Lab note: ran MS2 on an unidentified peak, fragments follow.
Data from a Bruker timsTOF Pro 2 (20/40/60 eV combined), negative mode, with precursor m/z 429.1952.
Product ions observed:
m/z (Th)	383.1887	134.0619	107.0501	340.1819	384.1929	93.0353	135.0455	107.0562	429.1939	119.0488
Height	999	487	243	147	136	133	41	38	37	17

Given [M+HCOO]-, one obtains M = 429.1952 - 44.9982 = 384.1970 Da.
Accurate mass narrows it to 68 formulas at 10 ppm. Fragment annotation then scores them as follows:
C14H25FN10S +0.4 ppm, 100%
C21H25FN4O2 +2.2 ppm, 100%
C24H24N4O +5.2 ppm, 100%
Although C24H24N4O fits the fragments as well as C21H25FN4O2 does, the formula is C21H25FN4O2 (+2.2 ppm, RDBE 11).
So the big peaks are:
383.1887 C21H24FN4O2-, loss of formic acid from the adduct (CH2O2)
340.1819 C20H23FN3O-, loss of C2H3NO3
107.0501 C7H7O-, loss of C15H19FN4O3
Fragment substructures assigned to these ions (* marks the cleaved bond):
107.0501 *COc1ccccc1*
The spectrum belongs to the C21H25FN4O2 compound O=C(NCCN1CCN(c2ccc(F)cc2)CC1)NC1COc2ccccc21.
